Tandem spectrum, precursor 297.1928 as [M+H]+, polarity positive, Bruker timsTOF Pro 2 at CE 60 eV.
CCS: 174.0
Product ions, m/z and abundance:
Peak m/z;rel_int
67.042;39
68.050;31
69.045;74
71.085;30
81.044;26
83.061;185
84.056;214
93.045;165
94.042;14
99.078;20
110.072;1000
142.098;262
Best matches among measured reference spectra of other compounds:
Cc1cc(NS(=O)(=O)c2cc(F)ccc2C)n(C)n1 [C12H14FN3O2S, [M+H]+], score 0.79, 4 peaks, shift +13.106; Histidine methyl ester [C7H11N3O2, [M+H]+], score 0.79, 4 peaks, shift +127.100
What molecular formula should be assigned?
C14H24N4O3
Fragment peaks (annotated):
142.098 C6H12N3O+, 110.072 C5H8N3+, 84.056 C3H6N3+
What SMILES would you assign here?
COCCn1ccc(NC(=O)CNC(=O)CC(C)(C)C)n1
